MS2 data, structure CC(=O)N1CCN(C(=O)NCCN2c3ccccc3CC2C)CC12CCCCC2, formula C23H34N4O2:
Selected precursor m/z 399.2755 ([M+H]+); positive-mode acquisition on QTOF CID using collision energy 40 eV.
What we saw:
mass/charge | Int. % | label
203.118 | 100 | C12H15N2O+
181.134 | 34 | C10H17N2O+
86.060 | 20 | C4H8NO+
266.187 | 15 | C14H24N3O2+
160.113 | 11 | C11H14N+
87.055 | 9 | C3H7N2O+
197.165 | 7 | C11H21N2O+
118.065 | 5 | C8H8N+
CCS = 199.9
